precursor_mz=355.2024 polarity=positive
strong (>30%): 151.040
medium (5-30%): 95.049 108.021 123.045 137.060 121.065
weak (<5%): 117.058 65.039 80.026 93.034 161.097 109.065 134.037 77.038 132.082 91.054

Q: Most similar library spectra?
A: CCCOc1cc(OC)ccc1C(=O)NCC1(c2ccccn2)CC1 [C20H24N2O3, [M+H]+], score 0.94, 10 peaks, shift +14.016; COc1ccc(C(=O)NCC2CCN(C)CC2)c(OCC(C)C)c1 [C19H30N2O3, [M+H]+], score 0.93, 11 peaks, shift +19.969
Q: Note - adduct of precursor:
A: [M+H]+
Q: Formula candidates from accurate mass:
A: C13H28ClFN6O2 (+1.4 ppm), C21H26N2O3 (+2.2 ppm), C16H32F2N2S2 (-6.7 ppm); 44 CHNOPSFCl formulas within 10 ppm
Q: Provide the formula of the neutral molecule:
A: C21H26N2O3
Q: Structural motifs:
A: amide; methoxy; benzene ring; pyridine
Q: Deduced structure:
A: COc1ccc(C(=O)NCC2(c3ccccn3)CC2)c(OCC(C)C)c1
Q: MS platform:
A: Bruker timsTOF Pro 2
Q: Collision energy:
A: 60 eV
Q: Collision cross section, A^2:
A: 188.5
